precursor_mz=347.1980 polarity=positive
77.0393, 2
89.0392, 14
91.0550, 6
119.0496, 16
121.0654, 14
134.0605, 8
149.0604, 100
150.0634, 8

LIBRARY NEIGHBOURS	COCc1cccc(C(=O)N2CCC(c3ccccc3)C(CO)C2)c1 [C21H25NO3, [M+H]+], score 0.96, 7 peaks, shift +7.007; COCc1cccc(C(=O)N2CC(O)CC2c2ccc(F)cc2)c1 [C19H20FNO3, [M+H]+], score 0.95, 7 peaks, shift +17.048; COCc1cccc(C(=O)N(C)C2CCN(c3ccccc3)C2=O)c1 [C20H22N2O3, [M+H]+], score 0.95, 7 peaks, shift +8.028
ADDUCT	[M+H]+
CANDIDATE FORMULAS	C22H25F3 (-0.3 ppm), C19H26N2O4 (+4.2 ppm), C15H30F3O3P (+6.5 ppm), C14H27ClN6O2 (+6.7 ppm); 40 CHNOPSFCl formulas within 10 ppm
FORMULA	C19H26N2O4
PRECURSOR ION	C19H27N2O4+
FRAGMENTS	149.0604 C9H9O2+, 121.0654 C8H9O+, 119.0496 C8H7O+
DIAGNOSTIC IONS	91.0550 = benzyl/tropylium, 77.0393 = phenyl
RDBE	8
SMILES	COCc1cccc(C(=O)N2CCC(C3CCC(C(N)=O)O3)CC2)c1
NAME	(2R,5S)-5-{1-[3-(methoxymethyl)benzoyl]piperidin-4-yl}oxolane-2-carboxamide
INSTRUMENT	Bruker timsTOF Pro 2
COLLISION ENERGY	40 eV
CCS	181.7
